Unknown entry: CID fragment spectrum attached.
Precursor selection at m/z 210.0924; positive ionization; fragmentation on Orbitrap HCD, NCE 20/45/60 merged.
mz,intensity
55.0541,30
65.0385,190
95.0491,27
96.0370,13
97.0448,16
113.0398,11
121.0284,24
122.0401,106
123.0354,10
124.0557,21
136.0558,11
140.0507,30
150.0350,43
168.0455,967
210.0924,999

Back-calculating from [M+H]+, 210.0924 - 1.0073 yields a neutral mass of 209.0851 Da.
How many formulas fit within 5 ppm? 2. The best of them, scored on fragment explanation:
C11H12FNO2 -0.4 ppm, 99%
C6H13ClFN5 +3.7 ppm, 2%
Fragment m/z 122.0401 (C7H5FN+) is derivable from C11H12FNO2 only; C6H13ClFN5 lacks the atoms for it.
Fragment-based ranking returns C11H12FNO2; error = -0.4 ppm, RDBE = 6.
Fragment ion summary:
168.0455 C8H7FNO2+, loss of C3H6
150.0350 C8H5FNO+, loss of C3H8O
122.0401 C7H5FN+, loss of C4H8O2
55.0541 C4H7+, loss of C7H6FNO2
Annotated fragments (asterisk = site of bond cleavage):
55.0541 *CCCC*
Best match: 4-fluoro-3-(pyrrolidin-1-yl)benzoic acid (C11H12FNO2), SMILES c1(F)ccc(C(=O)O)cc1N1CCCC1
